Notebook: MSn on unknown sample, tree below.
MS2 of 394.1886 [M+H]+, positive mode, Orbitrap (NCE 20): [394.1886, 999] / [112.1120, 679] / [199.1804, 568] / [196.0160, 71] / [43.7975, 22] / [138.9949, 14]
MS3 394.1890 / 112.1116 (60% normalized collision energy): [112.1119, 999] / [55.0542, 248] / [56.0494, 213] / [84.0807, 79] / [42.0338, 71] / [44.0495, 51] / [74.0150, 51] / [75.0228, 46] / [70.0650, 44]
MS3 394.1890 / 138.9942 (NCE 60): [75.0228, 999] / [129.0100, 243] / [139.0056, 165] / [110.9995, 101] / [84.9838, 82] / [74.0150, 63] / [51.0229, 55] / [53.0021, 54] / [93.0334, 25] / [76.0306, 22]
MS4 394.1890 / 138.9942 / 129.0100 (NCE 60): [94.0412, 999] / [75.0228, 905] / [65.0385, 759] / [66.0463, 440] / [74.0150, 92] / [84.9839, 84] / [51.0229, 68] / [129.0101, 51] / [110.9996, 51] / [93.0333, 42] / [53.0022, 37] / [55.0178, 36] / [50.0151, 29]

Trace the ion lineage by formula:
C20H29ClN3O3+, minus C13H15ClN2O3 gives C7H14N+
C20H29ClN3O3+, minus C13H25N3O2 gives C7H4ClO+
FORMULA: C20H28ClN3O3
SMILES: O=C(NCC(=O)N1CCC(CCN2CCOCC2)CC1)c1cccc(Cl)c1
